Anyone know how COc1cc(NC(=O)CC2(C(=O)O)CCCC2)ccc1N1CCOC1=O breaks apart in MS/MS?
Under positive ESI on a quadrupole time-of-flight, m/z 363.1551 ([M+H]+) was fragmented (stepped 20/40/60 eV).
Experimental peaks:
s (over 30%): 345.146 [C18H21N2O5+],317.150 [C17H21N2O4+],209.093 [C10H13N2O3+],163.088 [C9H11N2O+]
m (5 to 30%): 275.140 [C15H19N2O3+],273.160 [C16H21N2O2+],235.072 [C11H11N2O4+],207.078 [C10H11N2O3+],191.082 [C10H11N2O2+],165.103 [C9H13N2O+],162.043 [C8H6N2O2+],161.035 [C8H5N2O2+],137.072 [C7H9N2O+],136.064 [C7H8N2O+],135.056 [C7H7N2O+]
w (up to 5%): 148.065 [C8H8N2O+]
